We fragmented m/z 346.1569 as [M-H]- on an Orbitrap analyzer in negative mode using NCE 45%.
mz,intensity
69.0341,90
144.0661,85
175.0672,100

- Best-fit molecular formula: C18H22FN3O3
- Fragmentation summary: 175.0672 C10H8FN2-; 144.0661 C6H10NO3-; 69.0341 C4H5O-
- What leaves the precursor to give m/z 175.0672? C8H13NO3
- SMILES: Cc1c(C(C)NC(=O)C2(O)CCOCC2)cnn1-c1ccc(F)cc1
